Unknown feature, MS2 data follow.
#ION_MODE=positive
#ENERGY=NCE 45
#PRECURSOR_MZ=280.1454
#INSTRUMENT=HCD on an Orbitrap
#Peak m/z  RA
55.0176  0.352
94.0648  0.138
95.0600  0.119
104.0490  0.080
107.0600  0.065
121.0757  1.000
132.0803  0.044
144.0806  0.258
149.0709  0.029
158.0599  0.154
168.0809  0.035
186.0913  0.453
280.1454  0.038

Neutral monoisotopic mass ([M+H]+): 280.1454 - 1.0073 = 279.1381 Da
9 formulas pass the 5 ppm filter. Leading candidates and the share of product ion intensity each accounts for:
C14H18FN3O2 -0.7 ppm, 99%
C17H17N3O +3.4 ppm, 100%
C7H15F2N9O +4.9 ppm, 97%
Top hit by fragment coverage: C17H17N3O [+3.4 ppm, RDBE 11]
Annotated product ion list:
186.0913 C12H12NO+, loss of C5H6N2
158.0599 C10H8NO+, loss of C7H10N2
144.0806 C10H10N+, loss of C7H8N2O
121.0757 C7H9N2+, loss of C10H9NO
55.0176 C3H3O+, loss of C14H15N3
Fragment-to-structure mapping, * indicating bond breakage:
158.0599 *C(=O)c1cn(C)c2ccccc12
121.0757 *C1CCc2nc[nH]c2C1
Matched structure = Ramosetron, C17H17N3O, Cn1cc(C(=O)C2CCc3nc[nH]c3C2)c2ccccc21
